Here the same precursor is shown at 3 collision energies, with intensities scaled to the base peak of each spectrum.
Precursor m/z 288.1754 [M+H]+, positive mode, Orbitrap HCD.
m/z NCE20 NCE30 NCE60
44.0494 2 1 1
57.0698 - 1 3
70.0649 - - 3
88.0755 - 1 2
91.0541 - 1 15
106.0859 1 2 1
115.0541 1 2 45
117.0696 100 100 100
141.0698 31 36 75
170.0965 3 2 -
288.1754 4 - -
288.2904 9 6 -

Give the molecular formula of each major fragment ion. 141.0698 C11H9+; 117.0696 C9H9+; 115.0541 C9H7+; 91.0541 C7H7+. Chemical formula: C21H21N. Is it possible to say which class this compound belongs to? Benzenoids / Naphthalenes. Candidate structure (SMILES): c1ccc(CN(C)CC=Cc2ccccc2)c2ccccc12. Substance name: Naftifine.
